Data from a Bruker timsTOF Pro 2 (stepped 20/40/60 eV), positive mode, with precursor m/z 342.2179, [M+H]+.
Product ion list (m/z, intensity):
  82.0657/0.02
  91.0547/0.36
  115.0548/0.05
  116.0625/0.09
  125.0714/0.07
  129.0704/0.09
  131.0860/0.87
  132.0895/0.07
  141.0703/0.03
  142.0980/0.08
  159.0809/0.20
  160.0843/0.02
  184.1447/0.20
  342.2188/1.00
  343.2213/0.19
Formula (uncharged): C20H27N3O2
Name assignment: (3aR,7aS)-5-[2-(1-methylcyclopropyl)benzoyl]-1-(propan-2-yl)-octahydro-1H-imidazo[4,5-c]pyridin-2-one
Best-matching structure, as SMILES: CC(C)N1C(=O)NC2CN(C(=O)c3ccccc3C3(C)CC3)CCC21
